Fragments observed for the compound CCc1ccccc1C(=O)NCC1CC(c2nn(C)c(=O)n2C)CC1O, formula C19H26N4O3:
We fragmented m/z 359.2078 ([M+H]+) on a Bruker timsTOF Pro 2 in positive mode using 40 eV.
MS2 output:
Product m/z,norm. int. [%],ion
77.0388,3,C6H5+
79.0544,3,C6H7+
91.0545,3,C7H7+
103.0545,3,C8H7+
105.0703,21,C8H9+
115.0546,5,C9H7+
133.0653,100,C9H9O+
192.1139,4,C10H14N3O+
